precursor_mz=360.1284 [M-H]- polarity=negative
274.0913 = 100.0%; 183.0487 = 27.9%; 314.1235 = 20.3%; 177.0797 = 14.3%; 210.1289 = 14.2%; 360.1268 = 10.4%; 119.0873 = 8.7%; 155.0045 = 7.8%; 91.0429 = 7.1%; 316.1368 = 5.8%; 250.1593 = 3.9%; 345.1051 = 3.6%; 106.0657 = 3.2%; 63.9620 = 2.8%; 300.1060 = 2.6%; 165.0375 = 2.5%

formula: C19H23NO4S
precursor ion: C19H22NO4S-
smiles: c1c(C)cc(C)c(S(=O)(=O)Nc2ccc(C(C)(C)C(=O)O)cc2)c1C
instrument: Bruker timsTOF Pro 2
collision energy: 40 eV
ccs: 188.8
